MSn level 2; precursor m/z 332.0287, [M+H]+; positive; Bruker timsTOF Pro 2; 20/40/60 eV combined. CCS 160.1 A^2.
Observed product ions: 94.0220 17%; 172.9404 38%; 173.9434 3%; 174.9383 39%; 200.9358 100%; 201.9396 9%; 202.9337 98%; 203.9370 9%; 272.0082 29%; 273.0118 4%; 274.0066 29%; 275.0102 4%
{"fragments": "272.0082 C11H12BrFNO+; 200.9358 C7H3BrFO+; 172.9404 C6H3BrF+; 94.0220 C6H3F+", "formula": "C13H15BrFNO3", "rdbe": "6", "smiles": "CCCC(NC(=O)c1cc(F)ccc1Br)C(=O)OC"}
